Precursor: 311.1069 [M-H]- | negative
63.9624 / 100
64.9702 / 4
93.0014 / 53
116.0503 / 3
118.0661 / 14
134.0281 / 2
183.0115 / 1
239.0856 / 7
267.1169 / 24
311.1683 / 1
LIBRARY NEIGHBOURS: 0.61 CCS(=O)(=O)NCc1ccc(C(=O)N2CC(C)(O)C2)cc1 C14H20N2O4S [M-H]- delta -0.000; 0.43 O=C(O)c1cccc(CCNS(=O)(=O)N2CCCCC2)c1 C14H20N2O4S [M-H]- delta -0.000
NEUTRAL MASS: 312.1144
FORMULA: C14H20N2O4S
FRAGMENTS: 267.1169 C13H19N2O2S-, 93.0014 C2H5O2S-, 63.9624 O2S-
NEUTRAL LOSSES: CO2 (carbon dioxide) to 267.1169
RDBE: 6
GROUPS: carboxylic acid; tertiary amine; sulfonamide; benzene ring; piperazine
SMILES: CCS(=O)(=O)N1CCN(C(C(=O)O)c2ccccc2)CC1
INSTRUMENT: Orbitrap ID-X, MSn scans merged into one pseudo-MS2
COLLISION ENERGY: merged NCE 15/20/40/60
